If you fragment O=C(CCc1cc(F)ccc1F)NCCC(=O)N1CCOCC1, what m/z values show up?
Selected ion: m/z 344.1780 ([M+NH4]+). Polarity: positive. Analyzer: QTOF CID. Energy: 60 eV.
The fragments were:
- INTENSE, >30%: 84.0452 [C4H6NO+]; 95.0298; 137.0516
- MODERATE, 5-30%: 74.0164; 75.0240; 110.0408; 148.0560 [C9H7FN+]; 149.0539; 191.0620
- FAINT, <5%: 83.0298; 94.0289 [C5H4NO+]; 112.0418; 122.0406; 146.0417; 174.0349; 203.0622
Collision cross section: 187.7
